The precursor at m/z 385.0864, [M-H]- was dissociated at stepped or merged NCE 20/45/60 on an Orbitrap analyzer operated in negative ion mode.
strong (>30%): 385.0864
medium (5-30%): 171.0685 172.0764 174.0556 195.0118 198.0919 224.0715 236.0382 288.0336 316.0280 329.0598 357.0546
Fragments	357.0546 C17H13N2O5S-; 329.0598 C16H13N2O4S-; 288.0336 C14H10NO4S-; 236.0382 C11H10NO3S-; 172.0764 C11H10NO-
Formula	C19H18N2O5S
Groups	aniline nitrogen; sulfonamide; benzene ring
Smiles	Cc1noc(C)c1-c1ccc(S(=O)(=O)Nc2ccc3c(c2)OCCO3)cc1
Name	N-(2,3-DIHYDRO-1,4-BENZODIOXIN-6-YL)-4-(3,5-DIMETHYL-1,2-OXAZOL-4-YL)BENZENE-1-SULFONAMIDE
